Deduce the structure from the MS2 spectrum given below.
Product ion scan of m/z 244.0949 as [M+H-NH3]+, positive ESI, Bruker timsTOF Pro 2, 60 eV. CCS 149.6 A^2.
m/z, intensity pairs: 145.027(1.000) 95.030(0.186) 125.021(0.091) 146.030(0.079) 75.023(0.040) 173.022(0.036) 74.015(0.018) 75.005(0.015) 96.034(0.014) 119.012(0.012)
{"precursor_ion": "C12H13F3NO+", "formula": "C12H15F3N2O", "rdbe": "5", "smiles": "CC(CN)CNC(=O)c1ccc(C(F)(F)F)cc1"}
